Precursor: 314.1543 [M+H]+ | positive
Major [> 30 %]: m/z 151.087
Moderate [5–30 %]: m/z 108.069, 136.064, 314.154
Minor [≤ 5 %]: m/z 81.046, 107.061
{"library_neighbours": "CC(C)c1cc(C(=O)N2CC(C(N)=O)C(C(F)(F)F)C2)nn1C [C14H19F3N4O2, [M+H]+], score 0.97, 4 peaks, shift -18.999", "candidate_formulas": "C22H19NO (+1.1 ppm), C9H18F3N7O2 (-1.2 ppm), C12H17F2N7O (+2.4 ppm), C14H23N3O3S (+3.2 ppm), C9H24ClN7OS (+6.0 ppm); 33 CHNOPSFCl formulas within 10 ppm", "formula": "C14H23N3O3S", "groups": "amide; sulfone; pyrazole", "smiles": "CC(C)c1cc(C(=O)N2CCS(=O)(=O)C(C)(C)C2)nn1C", "instrument": "Bruker timsTOF Pro 2", "collision_energy": "stepped 20/40/60 eV", "ccs": "174.5"}
